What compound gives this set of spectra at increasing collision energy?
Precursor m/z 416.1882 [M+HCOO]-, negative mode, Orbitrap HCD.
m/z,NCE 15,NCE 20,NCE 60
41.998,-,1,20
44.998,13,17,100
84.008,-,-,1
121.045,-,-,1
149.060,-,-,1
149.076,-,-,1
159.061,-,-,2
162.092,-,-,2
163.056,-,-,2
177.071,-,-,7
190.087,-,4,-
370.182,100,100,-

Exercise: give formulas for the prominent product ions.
370.182 C22H25FNO3-, 41.998 CNO-
What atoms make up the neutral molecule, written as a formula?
C22H26FNO3
Putative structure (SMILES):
Cc1cc(C)cc(C(O)CNC(=O)C2(c3ccc(F)cc3)CCOCC2)c1
